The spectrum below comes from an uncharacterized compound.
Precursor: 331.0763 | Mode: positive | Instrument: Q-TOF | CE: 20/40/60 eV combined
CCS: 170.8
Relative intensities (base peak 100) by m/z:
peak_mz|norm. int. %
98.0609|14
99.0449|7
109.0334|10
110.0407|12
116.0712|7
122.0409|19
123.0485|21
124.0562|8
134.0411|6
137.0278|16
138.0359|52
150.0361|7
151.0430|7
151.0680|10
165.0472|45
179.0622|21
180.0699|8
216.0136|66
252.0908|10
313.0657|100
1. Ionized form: [M+H]+
2. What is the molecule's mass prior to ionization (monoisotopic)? 330.0686
3. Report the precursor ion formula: C13H16FN2O5S+
4. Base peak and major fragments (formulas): 313.0657 C13H14FN2O4S+, 216.0136 C8H7FNO3S+, 179.0622 C9H8FN2O+, 138.0359 C7H5FNO+, 122.0409 C7H5FN+
5. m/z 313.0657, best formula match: C13H14FN2O4S+
6. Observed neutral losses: H2O (water) to 313.0657
7. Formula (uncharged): C13H15FN2O5S
8. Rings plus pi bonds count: 7
9. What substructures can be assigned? carboxylic acid, amide, aniline nitrogen, sulfonamide, benzene ring, aryl fluoride
10. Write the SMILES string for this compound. CS(=O)(=O)Nc1ccc(F)cc1C(=O)NC1CC(C(=O)O)C1
